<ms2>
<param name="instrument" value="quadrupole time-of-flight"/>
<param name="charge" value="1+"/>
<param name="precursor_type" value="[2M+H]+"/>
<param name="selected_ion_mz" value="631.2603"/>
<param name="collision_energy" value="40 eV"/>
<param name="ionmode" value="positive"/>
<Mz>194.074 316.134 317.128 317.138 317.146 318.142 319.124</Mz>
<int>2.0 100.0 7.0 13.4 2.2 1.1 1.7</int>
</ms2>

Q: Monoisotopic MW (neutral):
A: 315.1266
Q: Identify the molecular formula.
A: C14H17N7S
Q: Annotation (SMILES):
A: c1cc2nncn2nc1N1CCN(Cc2cscn2)CC1C
Q: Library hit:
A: 2-methyl-4-[(1,3-thiazol-4-yl)methyl]-1-{[1,2,4]triazolo[4,3-b]pyridazin-6-yl}piperazine
